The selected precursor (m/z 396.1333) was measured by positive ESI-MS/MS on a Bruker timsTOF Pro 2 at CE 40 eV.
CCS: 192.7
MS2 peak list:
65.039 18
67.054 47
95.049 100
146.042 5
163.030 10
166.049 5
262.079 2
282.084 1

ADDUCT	[M+H]+
FORMULA	C19H17F4N3O2
FRAGMENTS	163.030 C8H4FN2O+; 146.042 C6H6F2NO+; 95.049 C6H7O+; 67.054 C5H7+; 65.039 C5H5+
NAME	1-{3-[3-(3-fluorophenyl)-1,2,4-oxadiazol-5-yl]-3-(trifluoromethyl)pyrrolidin-1-yl}-4-methylpent-2-yn-1-one
SMILES	CC(C)C#CC(=O)N1CCC(c2nc(-c3cccc(F)c3)no2)(C(F)(F)F)C1
